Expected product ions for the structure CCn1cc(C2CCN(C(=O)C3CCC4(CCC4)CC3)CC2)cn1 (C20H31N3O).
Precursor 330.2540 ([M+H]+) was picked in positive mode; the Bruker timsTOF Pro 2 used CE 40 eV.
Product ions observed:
DOMINANT (30-100%): 180.150 [C10H18N3+]; 81.070 [C6H9+]; 178.098 [C9H12N3O+]; 84.081 [C5H10N+]. INTERMEDIATE (5-30%): 109.076 [C6H9N2+]; 163.123 [C10H15N2+]; 206.129 [C11H16N3O+]; 123.117 [C9H15+]; 67.054 [C5H7+]; 97.076 [C5H9N2+]; 135.092 [C8H11N2+].
Collision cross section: 191.9
